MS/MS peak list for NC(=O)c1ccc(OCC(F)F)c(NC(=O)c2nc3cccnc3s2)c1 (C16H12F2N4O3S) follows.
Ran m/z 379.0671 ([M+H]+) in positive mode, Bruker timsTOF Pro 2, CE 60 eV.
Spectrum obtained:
m/z:
78.034,103.029,106.030,107.990,124.020,126.035,133.016,134.024,134.048,135.001,137.018,152.015,153.012,161.011,162.018,162.997,163.051,170.041,226.034,280.018
Intensity:
3,12,4,20,4,4,3,5,3,100,14,3,3,3,9,9,6,6,10,4
Collision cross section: 192.5
